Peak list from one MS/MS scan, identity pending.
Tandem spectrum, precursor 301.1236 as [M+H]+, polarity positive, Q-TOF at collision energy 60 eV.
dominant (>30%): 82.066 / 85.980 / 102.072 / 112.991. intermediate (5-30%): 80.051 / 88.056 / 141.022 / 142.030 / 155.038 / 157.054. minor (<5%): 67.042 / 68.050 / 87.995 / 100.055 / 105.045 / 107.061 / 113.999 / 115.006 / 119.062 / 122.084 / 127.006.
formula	C13H18ClFN4O
smiles	CC(C)c1ncc(Cl)c(C(=O)NCC2CC(F)CN2)n1
